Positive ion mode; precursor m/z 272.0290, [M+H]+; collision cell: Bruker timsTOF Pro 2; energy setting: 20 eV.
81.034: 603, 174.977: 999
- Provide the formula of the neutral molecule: C12H8ClF2NO2
- Identify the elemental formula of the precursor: C12H9ClF2NO2+
- Which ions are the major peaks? 174.977 C7H2ClF2O+; 81.034 C5H5O+
- SMILES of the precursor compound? O=C(NCc1ccco1)c1cc(F)c(F)cc1Cl
